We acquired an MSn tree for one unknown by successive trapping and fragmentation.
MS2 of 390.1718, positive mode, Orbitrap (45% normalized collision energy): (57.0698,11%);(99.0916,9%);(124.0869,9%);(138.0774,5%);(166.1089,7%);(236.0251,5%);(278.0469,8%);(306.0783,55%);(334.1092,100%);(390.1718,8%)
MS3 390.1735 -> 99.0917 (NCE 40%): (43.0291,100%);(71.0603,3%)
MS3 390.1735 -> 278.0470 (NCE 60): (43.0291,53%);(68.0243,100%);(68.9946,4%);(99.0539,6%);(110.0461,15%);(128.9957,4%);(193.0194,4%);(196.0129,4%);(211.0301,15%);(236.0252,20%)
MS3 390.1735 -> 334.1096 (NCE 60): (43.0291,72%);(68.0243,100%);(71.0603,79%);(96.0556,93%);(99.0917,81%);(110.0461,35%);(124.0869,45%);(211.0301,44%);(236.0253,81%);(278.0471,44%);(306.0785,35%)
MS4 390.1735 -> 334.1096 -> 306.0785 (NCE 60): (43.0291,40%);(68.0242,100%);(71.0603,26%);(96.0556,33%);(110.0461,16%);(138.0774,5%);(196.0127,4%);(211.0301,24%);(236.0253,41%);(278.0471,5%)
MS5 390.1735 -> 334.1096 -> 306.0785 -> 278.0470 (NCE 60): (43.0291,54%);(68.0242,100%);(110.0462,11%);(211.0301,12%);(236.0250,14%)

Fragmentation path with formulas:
C14H22F6N5O+ -(C4H8)-> C10H14F6N5O+ -(C2H4)-> C8H10F6N5O+ -(C2H4)-> C6H6F6N5O+
Precursor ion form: [M+H]+. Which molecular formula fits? C14H21F6N5O. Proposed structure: CCC(C)Nc1nc(OC(C(F)(F)F)C(F)(F)F)nc(N(CC)CC)n1.
